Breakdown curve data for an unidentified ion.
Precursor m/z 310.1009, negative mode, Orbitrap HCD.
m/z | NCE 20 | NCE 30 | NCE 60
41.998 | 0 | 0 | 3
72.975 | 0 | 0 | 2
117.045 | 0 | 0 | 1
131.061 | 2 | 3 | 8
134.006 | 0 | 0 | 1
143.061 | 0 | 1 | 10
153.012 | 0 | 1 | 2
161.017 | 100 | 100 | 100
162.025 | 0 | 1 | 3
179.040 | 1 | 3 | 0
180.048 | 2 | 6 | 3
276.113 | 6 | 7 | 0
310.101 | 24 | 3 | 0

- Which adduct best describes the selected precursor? [M-H]-
- Major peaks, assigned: 161.017 C8H5N2S-
- What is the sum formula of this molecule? C17H17N3OS
- Propose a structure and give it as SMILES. O=C(CSCc1nc2ccccc2[nH]1)NCc1ccccc1
